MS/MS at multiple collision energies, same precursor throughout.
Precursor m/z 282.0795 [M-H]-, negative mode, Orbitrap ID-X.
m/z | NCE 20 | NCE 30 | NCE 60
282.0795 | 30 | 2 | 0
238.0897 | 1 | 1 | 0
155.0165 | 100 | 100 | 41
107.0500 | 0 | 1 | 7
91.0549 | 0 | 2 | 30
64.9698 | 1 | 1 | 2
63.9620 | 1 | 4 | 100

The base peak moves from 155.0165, C7H7O2S-, at the lowest energy to 63.9620, O2S-, at the highest.
Fragments: 155.0165 C7H7O2S-; 91.0549 C7H7-; 63.9620 O2S-
Formula: C13H17NO4S
Smiles: c1(S(=O)(=O)N2CCCCC2C(=O)O)ccc(C)cc1
